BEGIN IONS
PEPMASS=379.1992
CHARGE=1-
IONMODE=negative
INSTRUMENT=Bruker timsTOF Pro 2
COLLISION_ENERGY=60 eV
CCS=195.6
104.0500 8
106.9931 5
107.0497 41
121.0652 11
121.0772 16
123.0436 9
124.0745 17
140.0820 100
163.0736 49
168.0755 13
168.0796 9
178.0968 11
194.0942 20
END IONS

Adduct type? [M+HCOO]-
Proposed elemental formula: C17H26N4O3
Propose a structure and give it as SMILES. Cn1nc(C2CC(O)C(CNC(=O)C=C3CCCC3)C2)n(C)c1=O
